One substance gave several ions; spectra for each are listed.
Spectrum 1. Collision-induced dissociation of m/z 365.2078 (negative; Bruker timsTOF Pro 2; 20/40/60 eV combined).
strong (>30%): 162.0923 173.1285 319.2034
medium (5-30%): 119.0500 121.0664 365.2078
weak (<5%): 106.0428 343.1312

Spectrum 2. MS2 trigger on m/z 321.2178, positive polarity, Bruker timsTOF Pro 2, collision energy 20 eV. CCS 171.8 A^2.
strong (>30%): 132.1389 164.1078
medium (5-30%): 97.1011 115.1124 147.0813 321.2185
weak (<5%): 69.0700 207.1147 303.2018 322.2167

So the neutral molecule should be 320.2096 from 365.2078 as [M+HCOO]-, 320.2105 from 321.2178 as [M+H]+.
formula	C18H28N2O3
fragments	from the [M+H]+ precursor, 164.1078 C10H14NO+; 147.0813 C10H11O+; 132.1389 C7H18NO+; 115.1124 C7H15O+; 97.1011 C7H13+
smiles	CC(NC(=O)NC(CCO)C(C)(C)C)C1COc2ccccc21
name	1-[1-(2,3-dihydro-1-benzofuran-3-yl)ethyl]-3-(1-hydroxy-4,4-dimethylpentan-3-yl)urea
